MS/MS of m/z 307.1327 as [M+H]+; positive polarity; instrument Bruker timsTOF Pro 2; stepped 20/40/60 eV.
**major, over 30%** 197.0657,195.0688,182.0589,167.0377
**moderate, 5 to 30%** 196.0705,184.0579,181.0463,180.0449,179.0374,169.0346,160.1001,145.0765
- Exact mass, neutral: 306.1247
- The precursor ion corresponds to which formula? C15H20ClN4O+
- Which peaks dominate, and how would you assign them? 195.0688 C10H12ClN2+; 179.0374 C9H8ClN2+; 167.0377 C8H8ClN2+; 160.1001 C10H12N2+; 145.0765 C9H9N2+
- For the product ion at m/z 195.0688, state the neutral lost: C5H8N2O
- Elemental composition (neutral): C15H19ClN4O
- Unsaturation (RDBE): 8
- functional_groups: aniline nitrogen; benzene ring; aryl chloride
- Canonical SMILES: CC(C)c1nnc(CN2CCN(C)c3cc(Cl)ccc32)o1
